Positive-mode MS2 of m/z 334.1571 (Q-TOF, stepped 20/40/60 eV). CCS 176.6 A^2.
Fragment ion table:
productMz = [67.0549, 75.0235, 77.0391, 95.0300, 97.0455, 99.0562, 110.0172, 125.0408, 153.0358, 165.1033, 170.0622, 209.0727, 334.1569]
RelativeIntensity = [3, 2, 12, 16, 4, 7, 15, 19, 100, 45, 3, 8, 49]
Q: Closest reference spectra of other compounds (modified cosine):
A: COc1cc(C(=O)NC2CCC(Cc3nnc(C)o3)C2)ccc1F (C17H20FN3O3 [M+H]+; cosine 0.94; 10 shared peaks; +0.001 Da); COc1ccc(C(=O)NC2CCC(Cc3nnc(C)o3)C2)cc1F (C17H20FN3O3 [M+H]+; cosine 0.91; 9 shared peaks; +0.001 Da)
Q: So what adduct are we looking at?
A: [M+H]+
Q: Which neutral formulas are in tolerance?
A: C17H20FN3O3 (+2.9 ppm), C15H22F3N3S (+3.5 ppm), C10H23N9S2 (-5.9 ppm), C13H26ClF2NO4 (-6.1 ppm), C15H28NO3PS (-8.8 ppm); 48 CHNOPSFCl formulas within 10 ppm
Q: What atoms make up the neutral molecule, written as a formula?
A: C17H20FN3O3
Q: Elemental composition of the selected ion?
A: C17H21FN3O3+
Q: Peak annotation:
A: 153.0358 C8H6FO2+; 125.0408 C7H6FO+; 99.0562 C4H7N2O+; 97.0455 C6H6F+; 95.0300 C6H4F+; 77.0391 C6H5+; 67.0549 C5H7+
Q: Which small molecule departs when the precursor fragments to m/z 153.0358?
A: C9H15N3O
Q: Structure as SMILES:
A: COc1cccc(C(=O)NC2CCC(Cc3nnc(C)o3)C2)c1F
